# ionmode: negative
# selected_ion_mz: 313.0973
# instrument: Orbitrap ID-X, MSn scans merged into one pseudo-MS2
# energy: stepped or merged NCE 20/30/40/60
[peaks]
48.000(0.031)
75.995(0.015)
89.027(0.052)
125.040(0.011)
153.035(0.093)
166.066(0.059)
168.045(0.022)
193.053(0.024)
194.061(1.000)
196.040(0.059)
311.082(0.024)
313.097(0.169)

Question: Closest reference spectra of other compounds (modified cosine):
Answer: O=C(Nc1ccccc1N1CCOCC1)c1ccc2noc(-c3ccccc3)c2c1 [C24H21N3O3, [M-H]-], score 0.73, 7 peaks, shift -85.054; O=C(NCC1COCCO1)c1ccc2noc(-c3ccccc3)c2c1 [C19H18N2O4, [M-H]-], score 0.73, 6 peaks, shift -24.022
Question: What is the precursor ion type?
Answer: [M-H]-
Question: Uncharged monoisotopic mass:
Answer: 314.1055
Question: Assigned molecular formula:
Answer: C20H14N2O2
Question: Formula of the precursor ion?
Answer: C20H13N2O2-
Question: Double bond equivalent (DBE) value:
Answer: 15
Question: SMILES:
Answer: O=C(Nc1ccccc1)c1ccc2noc(-c3ccccc3)c2c1
